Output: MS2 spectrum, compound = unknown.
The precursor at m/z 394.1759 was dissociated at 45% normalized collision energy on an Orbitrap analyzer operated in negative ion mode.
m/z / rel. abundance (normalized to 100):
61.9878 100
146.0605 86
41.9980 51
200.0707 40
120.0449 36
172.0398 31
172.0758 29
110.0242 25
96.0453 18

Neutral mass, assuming [M-H]-: 394.1759 + 1.0073 = 395.1832 Da.
Only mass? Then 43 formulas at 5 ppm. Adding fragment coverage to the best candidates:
C15H22FN9O3 +0.5 ppm, 100%
C16H26N7O3P -0.8 ppm, 100%
C22H25N3O4 -3.4 ppm, 100%
C13H27FN7O4P -3.6 ppm, 83%
Tie-break: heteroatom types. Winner C22H25N3O4 (-3.4 ppm, RDBE 12); runner-up C15H22FN9O3 needs more element kinds.
Can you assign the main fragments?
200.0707 C12H10NO2-, loss of C10H14N2O2
172.0398 C10H6NO2-, loss of C12H18N2O2
146.0605 C9H8NO-, loss of C13H16N2O3
120.0449 C7H6NO-, loss of C15H18N2O3
41.9980 CNO-, loss of C21H24N2O3; cyanate
Formula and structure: C22H25N3O4; O=C(NC1CCN(C(=O)c2ccoc2)CC1)C1CCCN1C(=O)c1ccccc1
